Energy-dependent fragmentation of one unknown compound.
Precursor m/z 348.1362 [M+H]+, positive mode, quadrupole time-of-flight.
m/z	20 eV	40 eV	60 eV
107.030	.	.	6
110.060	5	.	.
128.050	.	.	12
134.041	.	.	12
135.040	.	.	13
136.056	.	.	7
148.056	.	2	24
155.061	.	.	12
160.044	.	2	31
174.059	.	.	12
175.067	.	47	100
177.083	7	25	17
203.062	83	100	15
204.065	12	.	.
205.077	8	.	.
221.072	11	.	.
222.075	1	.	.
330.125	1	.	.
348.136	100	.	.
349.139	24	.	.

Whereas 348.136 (C17H19FN3O4+) is the most intense fragment under gentle conditions, 175.067 (C10H8FN2+) prevails under harsh ones.
Q: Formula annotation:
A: C17H18FN3O4
Q: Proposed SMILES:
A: Cc1nc2cc(F)cc(C(=O)N3CCOC(CC(=O)O)C3)c2nc1C
